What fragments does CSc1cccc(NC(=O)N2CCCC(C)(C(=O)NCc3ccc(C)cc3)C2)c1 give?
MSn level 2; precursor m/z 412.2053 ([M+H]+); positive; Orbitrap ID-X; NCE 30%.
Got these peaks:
- LARGE (> 30 %): 105.0694
- MEDIUM (5–30 %): 98.0959,273.1599
- SMALL (≤ 5 %): 245.1647
